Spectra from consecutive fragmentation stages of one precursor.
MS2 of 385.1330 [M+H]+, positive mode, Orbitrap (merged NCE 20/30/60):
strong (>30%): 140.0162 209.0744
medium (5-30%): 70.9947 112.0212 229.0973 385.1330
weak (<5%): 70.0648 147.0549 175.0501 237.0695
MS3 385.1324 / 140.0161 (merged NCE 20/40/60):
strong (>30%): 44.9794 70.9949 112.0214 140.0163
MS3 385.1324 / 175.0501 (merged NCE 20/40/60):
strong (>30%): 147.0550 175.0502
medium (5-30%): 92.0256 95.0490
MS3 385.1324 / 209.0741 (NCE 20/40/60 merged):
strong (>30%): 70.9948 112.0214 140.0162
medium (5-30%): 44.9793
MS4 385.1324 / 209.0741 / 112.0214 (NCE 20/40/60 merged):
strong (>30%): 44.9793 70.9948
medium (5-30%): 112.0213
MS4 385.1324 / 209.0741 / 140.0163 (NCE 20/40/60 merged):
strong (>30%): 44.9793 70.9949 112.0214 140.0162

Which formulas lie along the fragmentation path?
C19H21N4O3S+, minus C13H15N3O2 gives C6H6NOS+
C19H21N4O3S+, minus C10H14N2OS gives C9H7N2O2+
C19H21N4O3S+, minus C9H8N2O2 gives C10H13N2OS+, minus C5H7NO gives C5H6NS+
C19H21N4O3S+, minus C9H8N2O2 gives C10H13N2OS+, minus C4H7N gives C6H6NOS+
formula: C19H20N4O3S
smiles: COc1ccc(-c2noc(C3CCCN3C(=O)c3sc(C)nc3C)n2)cc1
name: 5-[1-(2,4-DIMETHYL-1,3-THIAZOLE-5-CARBONYL)PYRROLIDIN-2-YL]-3-(4-METHOXYPHENYL)-1,2,4-OXADIAZOLE
